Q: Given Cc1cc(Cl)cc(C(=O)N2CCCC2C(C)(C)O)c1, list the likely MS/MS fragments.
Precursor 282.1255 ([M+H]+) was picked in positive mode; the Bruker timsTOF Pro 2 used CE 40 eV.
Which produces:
89.039:6% 99.000:3% 125.016:65% 153.011:100%
CCS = 166.3
